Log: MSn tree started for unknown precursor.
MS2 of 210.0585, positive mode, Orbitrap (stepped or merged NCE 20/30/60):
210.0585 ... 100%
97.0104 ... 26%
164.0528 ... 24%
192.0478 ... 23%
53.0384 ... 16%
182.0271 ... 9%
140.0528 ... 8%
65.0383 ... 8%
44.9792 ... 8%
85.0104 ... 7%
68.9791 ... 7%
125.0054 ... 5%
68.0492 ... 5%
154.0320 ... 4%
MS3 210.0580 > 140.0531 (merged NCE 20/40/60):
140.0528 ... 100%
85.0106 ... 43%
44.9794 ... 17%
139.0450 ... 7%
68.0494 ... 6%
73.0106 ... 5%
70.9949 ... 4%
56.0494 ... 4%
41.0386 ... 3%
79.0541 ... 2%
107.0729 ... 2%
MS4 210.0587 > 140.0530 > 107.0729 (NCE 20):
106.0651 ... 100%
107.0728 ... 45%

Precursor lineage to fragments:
C10H12NO2S+ -(C3H2O2)-> C7H10NS+ -(HS)-> C7H9N+
adduct	[M+H]+
formula	C10H11NO2S
smiles	O=C(O)c1sc(C2CC2)nc1C1CC1
